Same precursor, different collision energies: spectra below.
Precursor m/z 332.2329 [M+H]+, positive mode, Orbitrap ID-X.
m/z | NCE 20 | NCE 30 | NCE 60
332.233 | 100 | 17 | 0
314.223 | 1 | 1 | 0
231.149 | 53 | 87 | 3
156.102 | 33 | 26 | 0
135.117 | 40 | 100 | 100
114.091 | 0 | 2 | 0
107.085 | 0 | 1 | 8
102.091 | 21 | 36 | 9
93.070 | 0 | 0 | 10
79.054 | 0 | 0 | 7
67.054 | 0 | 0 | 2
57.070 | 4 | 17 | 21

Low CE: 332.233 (C19H30N3O2+) most intense. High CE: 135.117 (C10H15+) most intense.
{"formula": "C19H29N3O2", "smiles": "CC(C)(C)C(=O)NCCc1nc(C23CC4CC(CC(C4)C2)C3)no1"}
